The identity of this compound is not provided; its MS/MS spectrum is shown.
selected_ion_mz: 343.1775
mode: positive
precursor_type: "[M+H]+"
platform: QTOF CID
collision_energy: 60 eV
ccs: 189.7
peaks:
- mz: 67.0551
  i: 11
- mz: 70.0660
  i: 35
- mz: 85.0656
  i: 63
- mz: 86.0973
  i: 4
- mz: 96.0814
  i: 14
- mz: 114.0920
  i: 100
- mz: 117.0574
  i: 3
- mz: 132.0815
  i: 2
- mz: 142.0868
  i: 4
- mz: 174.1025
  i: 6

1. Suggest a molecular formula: C18H22N4O3
2. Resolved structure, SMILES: Cc1ccccc1-c1cc(NC(=O)CN2CCCCC(O)C2=O)[nH]n1
